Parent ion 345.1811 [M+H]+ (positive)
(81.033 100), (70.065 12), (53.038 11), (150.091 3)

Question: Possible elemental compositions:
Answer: C19H24N2O4 (+0.6 ppm), C11H28N4O6S (+2.5 ppm), C15H28F3O3P (+2.9 ppm), C15H31F2O2PS (-3.5 ppm); 26 CHNOPSFCl formulas within 5 ppm
Question: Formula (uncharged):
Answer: C19H24N2O4
Question: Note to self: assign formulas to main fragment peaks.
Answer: 81.033 C5H5O+; 70.065 C4H8N+; 53.038 C4H5+
Question: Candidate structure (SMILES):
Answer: CCOc1ccccc1NC(=O)N(Cc1ccco1)C1CCOCC1
Question: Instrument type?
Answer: Orbitrap ID-X
Question: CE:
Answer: NCE 60%
